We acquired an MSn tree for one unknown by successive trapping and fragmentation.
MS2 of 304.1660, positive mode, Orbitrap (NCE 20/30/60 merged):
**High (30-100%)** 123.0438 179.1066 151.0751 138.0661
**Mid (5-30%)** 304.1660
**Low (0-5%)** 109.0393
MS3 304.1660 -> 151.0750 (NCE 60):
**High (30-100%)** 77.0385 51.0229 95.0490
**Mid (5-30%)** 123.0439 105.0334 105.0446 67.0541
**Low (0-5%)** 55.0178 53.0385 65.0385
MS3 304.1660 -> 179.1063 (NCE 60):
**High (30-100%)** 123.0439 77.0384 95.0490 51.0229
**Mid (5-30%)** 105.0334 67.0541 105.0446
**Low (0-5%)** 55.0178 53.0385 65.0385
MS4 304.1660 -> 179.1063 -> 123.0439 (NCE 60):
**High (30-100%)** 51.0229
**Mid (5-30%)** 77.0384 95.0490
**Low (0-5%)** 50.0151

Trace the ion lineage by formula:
C16H22N3O3+ -(C7H11N3O)-> C9H11O2+
C16H22N3O3+ -(C5H7N3O)-> C11H15O2+ -(C4H8)-> C7H7O2+
Q: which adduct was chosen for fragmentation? [M+H]+
Elemental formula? C16H21N3O3
Deduced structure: CCOc1ccc(CNc2nc(=O)cc(C)[nH]2)cc1OCC
